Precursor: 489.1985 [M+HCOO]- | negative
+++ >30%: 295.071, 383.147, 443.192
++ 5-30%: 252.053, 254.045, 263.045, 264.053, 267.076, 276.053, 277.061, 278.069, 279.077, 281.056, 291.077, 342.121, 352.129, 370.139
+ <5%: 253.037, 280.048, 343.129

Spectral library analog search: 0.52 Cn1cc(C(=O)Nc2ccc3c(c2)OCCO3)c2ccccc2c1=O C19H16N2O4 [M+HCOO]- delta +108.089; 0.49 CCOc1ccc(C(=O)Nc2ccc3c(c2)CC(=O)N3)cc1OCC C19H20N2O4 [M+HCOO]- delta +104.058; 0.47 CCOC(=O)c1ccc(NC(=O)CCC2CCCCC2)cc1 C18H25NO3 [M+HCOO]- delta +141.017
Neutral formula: C22H28N4O6
Major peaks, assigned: 443.192 C22H27N4O6-; 352.129 C19H18N3O4-; 295.071 C16H11N2O4-; 277.061 C16H9N2O3-; 254.045 C14H8NO4-
What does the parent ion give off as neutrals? CH2O2 (formic acid from the adduct) to 443.192
Chemical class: Benzenoids > Anthracenes > Anthraquinones
In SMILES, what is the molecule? O=C1c2c(O)ccc(O)c2C(=O)c2c(NCCNCCO)ccc(NCCNCCO)c21
Identify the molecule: mitoxantrone
Which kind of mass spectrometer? Orbitrap ID-X, MSn scans merged into one pseudo-MS2
Which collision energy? merged NCE 15/20/40/60
